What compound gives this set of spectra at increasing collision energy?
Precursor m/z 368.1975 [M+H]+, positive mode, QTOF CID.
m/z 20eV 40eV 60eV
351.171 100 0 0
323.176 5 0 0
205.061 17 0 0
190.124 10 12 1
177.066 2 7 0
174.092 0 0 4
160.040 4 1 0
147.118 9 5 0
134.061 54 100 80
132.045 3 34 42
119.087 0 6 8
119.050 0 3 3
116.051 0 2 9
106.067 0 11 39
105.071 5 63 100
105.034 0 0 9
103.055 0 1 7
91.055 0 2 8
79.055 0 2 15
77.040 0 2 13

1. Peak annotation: 351.171 C21H23N2O3+, 205.061 C10H9N2O3+, 190.124 C12H16NO+, 134.061 C8H8NO+, 132.045 C8H6NO+, 106.067 C7H8N+, 79.055 C6H7+, 77.040 C6H5+
2. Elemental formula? C21H25N3O3
3. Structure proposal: O=C(NCC(C)(C)c1cccc(C)c1)C(=O)Nc1ccccc1CC(N)=O
